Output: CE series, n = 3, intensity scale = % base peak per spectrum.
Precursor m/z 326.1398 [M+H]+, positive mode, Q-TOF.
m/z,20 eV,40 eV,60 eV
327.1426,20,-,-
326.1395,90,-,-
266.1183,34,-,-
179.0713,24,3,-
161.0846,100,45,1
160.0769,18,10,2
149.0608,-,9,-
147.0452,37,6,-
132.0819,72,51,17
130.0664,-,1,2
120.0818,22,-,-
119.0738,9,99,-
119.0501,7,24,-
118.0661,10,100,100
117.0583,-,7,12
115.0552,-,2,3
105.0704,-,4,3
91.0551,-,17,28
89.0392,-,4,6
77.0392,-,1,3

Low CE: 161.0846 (C10H11NO+) most intense. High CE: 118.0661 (C8H8N+) most intense.
1. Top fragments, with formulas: 266.1183 C17H16NO2+, 179.0713 C10H11O3+, 161.0846 C10H11NO+, 160.0769 C10H10NO+, 147.0452 C9H7O2+, 132.0819 C9H10N+, 120.0818 C8H10N+, 119.0738 C8H9N+
2. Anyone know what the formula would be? C19H19NO4
3. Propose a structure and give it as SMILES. COC(=O)Cc1ccc(OCC(=O)N2CCc3ccccc32)cc1
4. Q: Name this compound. methyl 2-{4-[2-(2,3-dihydro-1H-indol-1-yl)-2-oxoethoxy]phenyl}acetate
